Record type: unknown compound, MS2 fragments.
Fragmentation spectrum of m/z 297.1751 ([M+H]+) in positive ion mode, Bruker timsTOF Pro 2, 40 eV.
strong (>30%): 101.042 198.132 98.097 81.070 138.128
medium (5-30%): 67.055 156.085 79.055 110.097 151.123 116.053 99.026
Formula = C14H24N4OS
Rdbe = 5
Groups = alcohol, secondary amine, thioether
Smiles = OCc1cn(C2CCCCC2NC2CCSCC2)nn1
